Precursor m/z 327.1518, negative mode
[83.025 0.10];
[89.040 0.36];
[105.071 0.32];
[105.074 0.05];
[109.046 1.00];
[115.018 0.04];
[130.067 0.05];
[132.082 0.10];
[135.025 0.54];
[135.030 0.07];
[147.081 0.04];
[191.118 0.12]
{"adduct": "[M-H]-", "candidate_formulas": "C19H21FN2O2 (+1.1 ppm), C13H27Cl2FN4 (-1.8 ppm), C18H26ClFO2 (-4.4 ppm), C11H26ClFN6S (-6.5 ppm); 41 CHNOPSFCl formulas within 10 ppm", "formula": "C19H21FN2O2", "precursor_ion": "C19H20FN2O2-", "fragments": "135.025 C8H4FO-, 109.046 C7H6F-, 89.040 C7H5-", "groups": "amide; benzene ring; aryl fluoride", "smiles": "CCc1ccc(CNC(=O)CNC(=O)Cc2cccc(F)c2)cc1", "instrument": "Bruker timsTOF Pro 2", "collision_energy": "60 eV", "ccs": "182.8"}
